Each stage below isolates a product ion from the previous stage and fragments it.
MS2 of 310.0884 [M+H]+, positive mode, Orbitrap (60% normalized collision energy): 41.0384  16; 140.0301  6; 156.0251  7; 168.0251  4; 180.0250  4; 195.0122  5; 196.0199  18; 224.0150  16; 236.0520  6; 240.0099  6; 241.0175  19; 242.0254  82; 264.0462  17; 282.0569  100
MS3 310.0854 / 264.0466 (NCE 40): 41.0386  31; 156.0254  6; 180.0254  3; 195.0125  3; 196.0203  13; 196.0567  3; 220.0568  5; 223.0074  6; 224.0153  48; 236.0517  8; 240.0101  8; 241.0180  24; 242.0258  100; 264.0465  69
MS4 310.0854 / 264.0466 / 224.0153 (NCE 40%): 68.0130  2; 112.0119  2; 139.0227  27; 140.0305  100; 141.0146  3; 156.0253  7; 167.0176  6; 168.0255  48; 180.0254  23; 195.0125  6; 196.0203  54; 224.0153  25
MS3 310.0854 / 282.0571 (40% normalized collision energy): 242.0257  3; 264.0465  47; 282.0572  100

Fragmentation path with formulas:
C15H14F2NO4+, minus C2H6O gives C13H8F2NO3+, minus C3H4 gives C10H4F2NO3+
C15H14F2NO4+, minus C2H4 gives C13H10F2NO4+
{"formula": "C15H13F2NO4", "class": "Quinolines and derivatives / Quinolones and derivatives", "smiles": "CCOC(=O)c1cn2c3c(c(F)c(F)cc3c1=O)OCC2C"}
